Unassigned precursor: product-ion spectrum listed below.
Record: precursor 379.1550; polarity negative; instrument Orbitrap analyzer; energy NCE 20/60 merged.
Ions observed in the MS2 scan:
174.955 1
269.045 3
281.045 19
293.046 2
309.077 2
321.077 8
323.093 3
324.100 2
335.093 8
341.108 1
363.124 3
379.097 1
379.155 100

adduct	[M-H]-
precursor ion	C23H23O5-
neutral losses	C4H8 (butene) to 323.093
formula	C23H24O5
smiles	CC(C)=CCc1c(O)c(CC=C(C)C)c2oc3c(O)cccc3c(=O)c2c1O
name	8-Desoxygartanin
reported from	Garcinia mangostana, Garcinia nigrolineata and others
